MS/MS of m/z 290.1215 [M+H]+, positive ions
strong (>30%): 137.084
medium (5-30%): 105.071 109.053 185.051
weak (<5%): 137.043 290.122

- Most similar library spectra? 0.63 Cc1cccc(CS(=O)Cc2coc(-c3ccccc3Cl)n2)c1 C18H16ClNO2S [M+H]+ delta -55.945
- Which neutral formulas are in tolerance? C16H19NO2S (+2.0 ppm), C13H17F2NO4 (+5.7 ppm), C11H19F4NOS (+6.5 ppm), C9H16FN7OS (+7.3 ppm); 27 CHNOPSFCl formulas within 10 ppm
- Identify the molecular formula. C16H19NO2S
- Identify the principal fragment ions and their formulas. 185.051 C8H11NO2S+, 137.084 C8H11NO+, 109.053 C6H7NO+, 105.071 C8H9+
- Proposed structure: C(c1cccc(OCC)n1)S(=O)Cc1ccccc1C
- Chemical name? 2-ethoxy-6-{[(2-methylphenyl)methanesulfinyl]methyl}pyridine
- Instrument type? Bruker timsTOF Pro 2
- Collision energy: 20 eV
- Collision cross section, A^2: 161.7
